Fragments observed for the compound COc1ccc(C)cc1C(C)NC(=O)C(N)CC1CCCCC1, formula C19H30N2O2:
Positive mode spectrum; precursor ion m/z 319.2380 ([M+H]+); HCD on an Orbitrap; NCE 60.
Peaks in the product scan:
-----
79.0539 : 6
91.0539 : 84
93.0696 : 9
103.0539 : 8
104.0617 : 5
115.0539 : 6
117.0696 : 59
119.0852 : 100
126.1274 : 6
134.0723 : 41
149.0958 : 79
-----
